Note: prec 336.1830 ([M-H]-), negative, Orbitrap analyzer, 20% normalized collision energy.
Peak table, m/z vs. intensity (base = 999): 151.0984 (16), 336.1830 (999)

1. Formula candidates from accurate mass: C19H23N5O (0.0 ppm), C11H27N7O3S (+2.0 ppm), C18H27NO5 (+4.0 ppm), C16H29F2NO2S (+4.7 ppm), C17H28N3O2P (-4.9 ppm); 12 CHNOPSFCl formulas within 5 ppm
2. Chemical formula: C19H23N5O
3. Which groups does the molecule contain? amide; benzene ring; indole; piperidine
4. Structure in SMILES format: CCn1cnnc1C1CCCCN1C(=O)Cc1c[nH]c2ccccc12
5. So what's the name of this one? 1-[2-(4-ETHYL-4H-1,2,4-TRIAZOL-3-YL)PIPERIDIN-1-YL]-2-(1H-INDOL-3-YL)ETHAN-1-ONE
